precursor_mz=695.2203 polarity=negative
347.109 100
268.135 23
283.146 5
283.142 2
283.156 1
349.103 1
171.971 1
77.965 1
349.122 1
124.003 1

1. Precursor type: [2M-H]-
2. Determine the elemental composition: C17H20N2O4S
3. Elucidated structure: CC(C)(C)c1ccc2c(c1)CCN2C(=O)c1coc(S(N)(=O)=O)c1
4. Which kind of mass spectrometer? Bruker timsTOF Pro 2
5. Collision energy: 60 eV
6. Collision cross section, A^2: 261.3
